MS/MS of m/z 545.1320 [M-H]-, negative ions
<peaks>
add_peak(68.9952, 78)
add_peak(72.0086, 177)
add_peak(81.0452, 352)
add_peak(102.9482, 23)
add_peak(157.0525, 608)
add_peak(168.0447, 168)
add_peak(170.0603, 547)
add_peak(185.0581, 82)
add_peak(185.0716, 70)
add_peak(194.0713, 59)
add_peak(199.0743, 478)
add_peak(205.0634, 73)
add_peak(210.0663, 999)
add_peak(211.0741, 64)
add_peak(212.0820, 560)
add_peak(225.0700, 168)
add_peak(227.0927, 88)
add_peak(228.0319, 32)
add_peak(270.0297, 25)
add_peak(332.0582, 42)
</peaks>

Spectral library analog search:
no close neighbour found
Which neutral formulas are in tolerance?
C25H22ClF3N6O3 (-0.2 ppm), C17H20F2N10O9 (+1.8 ppm), C21H31N4O7PS2 (+3.8 ppm), C16H29ClF5N6O3PS (+4.5 ppm), C18H30N2O15S (+4.7 ppm); 339 CHNOPSFCl formulas within 5 ppm
Best-fit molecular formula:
C25H22ClF3N6O3
Q: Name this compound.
Telotristat
Q: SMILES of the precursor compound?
Cc1ccn(-c2cc(Cl)ccc2C(Oc2cc(-c3ccc(CC(N)C(=O)O)cc3)nc(N)n2)C(F)(F)F)n1
MS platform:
Orbitrap ID-X
CE:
NCE 60%
